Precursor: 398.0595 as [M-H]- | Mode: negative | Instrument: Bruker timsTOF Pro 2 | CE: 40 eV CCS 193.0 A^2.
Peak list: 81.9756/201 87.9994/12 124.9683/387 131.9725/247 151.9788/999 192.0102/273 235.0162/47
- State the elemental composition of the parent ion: C17H12F4N3O2S-
- Neutral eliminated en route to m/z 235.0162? C9H6FNO
- Neutral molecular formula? C17H13F4N3O2S
- Degrees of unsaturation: 11
- Which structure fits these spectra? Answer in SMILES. CCC(NC(=O)c1cc(-c2cccc(F)c2)no1)c1nc(C(F)(F)F)cs1
